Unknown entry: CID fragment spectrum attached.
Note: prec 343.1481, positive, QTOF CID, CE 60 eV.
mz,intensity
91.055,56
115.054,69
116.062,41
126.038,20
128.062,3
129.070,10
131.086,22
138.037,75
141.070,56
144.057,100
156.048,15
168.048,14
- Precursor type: [M+H]+
- What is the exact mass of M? 342.1402
- Which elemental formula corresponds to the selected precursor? C19H23N2O2S+
- Assigned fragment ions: 144.057 C10H8O+, 138.037 C7H8NS+, 115.054 C9H7+
- What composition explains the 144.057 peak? C10H8O+
- Proposed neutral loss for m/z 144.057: C9H15N2OS
- What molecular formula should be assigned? C19H22N2O2S
- How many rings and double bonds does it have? 10
- Structural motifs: amide, benzene ring, thiazole
- Which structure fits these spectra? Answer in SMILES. C1(C)(c2ccccc2)CC1C(=O)NCCc1nc2c(s1)COCC2
